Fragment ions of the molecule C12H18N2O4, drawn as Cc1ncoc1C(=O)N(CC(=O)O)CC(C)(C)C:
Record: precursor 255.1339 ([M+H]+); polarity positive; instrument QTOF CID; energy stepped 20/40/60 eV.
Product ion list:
71.0868 [2.6] (C5H11+)
82.0292 [49.5] (C4H4NO+)
100.1128 [28.4] (C6H14N+)
110.0242 [100.0] (C5H4NO2+)
128.0350 [2.7]
139.0508 [33.1] (C6H7N2O2+)
144.1020 [2.3] (C7H14NO2+)
167.0456 [10.4] (C7H7N2O3+)
185.0559 [22.3] (C7H9N2O4+)
209.1289 [25.1] (C11H17N2O2+)
237.1240 [2.4] (C12H17N2O3+)
255.1344 [7.7] (C12H19N2O4+)
